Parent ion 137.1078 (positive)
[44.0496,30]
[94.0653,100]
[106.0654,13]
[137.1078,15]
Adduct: [M+H]+
Candidate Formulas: C8H12N2 (+3.5 ppm), C5H13FN2O (-4.9 ppm)
Formula: C8H12N2
Rdbe: 4
Instrument: Orbitrap ID-X
Collision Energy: 20% (normalized)
